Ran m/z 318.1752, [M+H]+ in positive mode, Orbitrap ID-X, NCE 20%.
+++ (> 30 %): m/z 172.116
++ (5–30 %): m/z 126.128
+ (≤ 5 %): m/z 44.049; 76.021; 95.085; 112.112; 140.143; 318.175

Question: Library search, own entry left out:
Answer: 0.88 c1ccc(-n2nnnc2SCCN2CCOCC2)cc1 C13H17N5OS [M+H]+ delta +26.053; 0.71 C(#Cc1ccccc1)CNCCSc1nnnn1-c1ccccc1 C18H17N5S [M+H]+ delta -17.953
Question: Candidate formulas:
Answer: C16H23N5S (+1.6 ppm), C13H24FN5OS (-2.0 ppm), C15H28ClN3S (-4.2 ppm); 9 CHNOPSFCl formulas within 5 ppm
Question: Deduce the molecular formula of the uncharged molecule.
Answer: C16H23N5S
Question: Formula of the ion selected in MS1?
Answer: C16H24N5S+
Question: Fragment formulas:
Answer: 172.116 C9H18NS+, 140.143 C9H18N+, 126.128 C8H16N+
Question: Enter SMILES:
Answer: C(CSc1nnnn1-c1ccccc1)NCC1CCCCC1
